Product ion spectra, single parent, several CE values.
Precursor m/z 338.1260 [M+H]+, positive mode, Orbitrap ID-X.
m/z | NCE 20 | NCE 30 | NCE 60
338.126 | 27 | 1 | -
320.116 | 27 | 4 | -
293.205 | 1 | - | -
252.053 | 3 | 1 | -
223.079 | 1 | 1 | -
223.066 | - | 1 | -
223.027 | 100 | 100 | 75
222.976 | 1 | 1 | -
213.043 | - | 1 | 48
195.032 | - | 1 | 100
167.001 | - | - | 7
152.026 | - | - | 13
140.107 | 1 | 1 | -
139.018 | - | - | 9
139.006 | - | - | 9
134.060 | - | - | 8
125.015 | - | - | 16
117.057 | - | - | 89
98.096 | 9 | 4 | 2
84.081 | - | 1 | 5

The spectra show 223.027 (C10H8ClN2O2+) as the strongest signal at low energy, with 195.032 (C9H8ClN2O+) taking its place at high energy.
FRAGMENTS	320.116 C16H19ClN3O2+, 223.027 C10H8ClN2O2+, 213.043 C9H10ClN2O2+, 195.032 C9H8ClN2O+, 152.026 C8H7ClN+, 125.015 C7H6Cl+, 117.057 C8H7N+
FORMULA	C16H20ClN3O3
SMILES	CC1CCN(C(=O)c2cc(N3CCNC3=O)ccc2Cl)CC1O
